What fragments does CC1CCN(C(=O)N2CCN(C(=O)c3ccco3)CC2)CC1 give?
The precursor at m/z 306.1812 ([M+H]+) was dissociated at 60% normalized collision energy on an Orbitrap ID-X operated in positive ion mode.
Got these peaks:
55.054=100; 69.069=4; 83.085=35; 84.080=8; 95.012=24; 97.064=4; 98.096=3; 126.091=22
